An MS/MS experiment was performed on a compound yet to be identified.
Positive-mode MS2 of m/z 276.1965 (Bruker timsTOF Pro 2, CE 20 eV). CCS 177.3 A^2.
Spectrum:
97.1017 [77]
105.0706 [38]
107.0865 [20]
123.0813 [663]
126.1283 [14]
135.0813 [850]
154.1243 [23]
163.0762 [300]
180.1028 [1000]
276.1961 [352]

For [M+H]+ the neutral molecule weighs 276.1965 - 1.0073 = 275.1892.
My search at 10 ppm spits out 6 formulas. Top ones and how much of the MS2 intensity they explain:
C10H25N7S 0.0 ppm, 37%
C17H25NO2 +2.5 ppm, 100%
C12H26ClN5 +5.6 ppm, 75%
C10H22FN7O +8.1 ppm, 27%
Evidence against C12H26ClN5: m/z 123.0813 is matched only by C8H11O+ from C17H25NO2.
On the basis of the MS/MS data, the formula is C17H25NO2 (+2.5 ppm; 6 rings and double bonds).
So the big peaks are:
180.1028 C10H14NO2+, loss of C7H12
163.0762 C10H11O2+, loss of C7H15N
135.0813 C9H11O+, loss of C8H15NO
123.0813 C8H11O+, loss of C9H15NO
97.1017 C7H13+, loss of C10H13NO2
Cleaved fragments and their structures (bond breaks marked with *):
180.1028 *NC(=O)COc1cc(C)cc(C)c1
163.0762 *C(=O)COc1cc(C)cc(C)c1
135.0813 *COc1cc(C)cc(C)c1
123.0813 *Oc1cc(C)cc(C)c1
The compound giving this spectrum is N-cycloheptyl-2-(3,5-dimethylphenoxy)acetamide, C17H25NO2, SMILES Cc1cc(C)cc(OCC(=O)NC2CCCCCC2)c1.
